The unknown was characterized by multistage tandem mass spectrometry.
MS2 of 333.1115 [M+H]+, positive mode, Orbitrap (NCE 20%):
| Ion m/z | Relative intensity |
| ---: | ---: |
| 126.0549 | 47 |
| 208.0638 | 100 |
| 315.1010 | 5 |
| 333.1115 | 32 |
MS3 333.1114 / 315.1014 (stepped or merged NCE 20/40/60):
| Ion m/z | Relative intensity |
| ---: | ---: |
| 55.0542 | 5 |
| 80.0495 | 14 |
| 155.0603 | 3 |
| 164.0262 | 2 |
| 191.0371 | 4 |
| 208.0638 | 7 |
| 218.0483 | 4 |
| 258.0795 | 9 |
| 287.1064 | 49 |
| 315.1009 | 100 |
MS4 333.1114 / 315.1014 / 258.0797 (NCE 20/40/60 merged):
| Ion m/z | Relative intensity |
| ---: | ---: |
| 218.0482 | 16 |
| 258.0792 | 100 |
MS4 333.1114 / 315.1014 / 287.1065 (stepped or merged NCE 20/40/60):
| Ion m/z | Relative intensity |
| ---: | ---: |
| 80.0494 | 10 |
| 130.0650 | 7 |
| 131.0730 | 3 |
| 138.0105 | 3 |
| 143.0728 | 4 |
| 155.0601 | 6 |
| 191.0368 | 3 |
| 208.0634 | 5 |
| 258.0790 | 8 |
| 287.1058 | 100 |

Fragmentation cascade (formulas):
C16H18ClN4O2+, minus H2O gives C16H16ClN4O+, minus C2H3NO gives C14H13ClN3+
C16H18ClN4O2+, minus H2O gives C16H16ClN4O+, minus CO gives C15H16ClN4+
{"formula": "C16H17ClN4O2", "smiles": "Cc1cn(-c2ccc(Cl)cc2)nc1NC(=O)C1CCNC(=O)C1"}
